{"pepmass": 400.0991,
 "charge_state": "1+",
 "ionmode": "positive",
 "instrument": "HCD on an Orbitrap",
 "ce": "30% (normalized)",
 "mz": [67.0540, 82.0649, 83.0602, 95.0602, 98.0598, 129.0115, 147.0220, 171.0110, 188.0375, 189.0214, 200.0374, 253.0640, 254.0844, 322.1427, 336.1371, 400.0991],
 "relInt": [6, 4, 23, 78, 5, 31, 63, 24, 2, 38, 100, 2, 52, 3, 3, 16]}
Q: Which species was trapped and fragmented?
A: [M+H]+
Q: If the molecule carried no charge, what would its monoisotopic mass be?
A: 399.0923
Q: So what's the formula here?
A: C16H21N3O5S2
Q: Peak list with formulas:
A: 254.0844 C12H16NO3S+; 200.0374 C8H10NO3S+; 147.0220 C4H7N2O2S+
Q: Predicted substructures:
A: sulfone; methoxy; sulfonamide; benzene ring; piperidine; imidazole
Q: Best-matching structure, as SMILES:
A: COc1ccccc1S(=O)(=O)N1CCC(S(=O)(=O)c2nccn2C)CC1
